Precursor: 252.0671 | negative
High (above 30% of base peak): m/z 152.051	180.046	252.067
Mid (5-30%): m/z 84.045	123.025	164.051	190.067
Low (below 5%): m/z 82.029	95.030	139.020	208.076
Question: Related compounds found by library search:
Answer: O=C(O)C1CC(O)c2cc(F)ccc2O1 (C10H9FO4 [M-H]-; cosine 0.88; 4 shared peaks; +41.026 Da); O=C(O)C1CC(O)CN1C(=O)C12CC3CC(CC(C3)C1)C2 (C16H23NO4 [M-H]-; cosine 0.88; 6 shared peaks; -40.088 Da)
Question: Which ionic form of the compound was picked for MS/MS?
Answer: [M-H]-
Question: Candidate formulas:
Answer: C6H13FN5O3P (+1.5 ppm), C15H11NO3 (+1.9 ppm), C12H12FNO4 (-2.6 ppm); 11 CHNOPSFCl formulas within 5 ppm
Question: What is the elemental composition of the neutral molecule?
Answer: C12H12FNO4
Question: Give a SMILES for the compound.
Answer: O=C(O)C1CC(O)CN1C(=O)c1ccc(F)cc1
Question: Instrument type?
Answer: Orbitrap ID-X
Question: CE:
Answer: NCE 20%
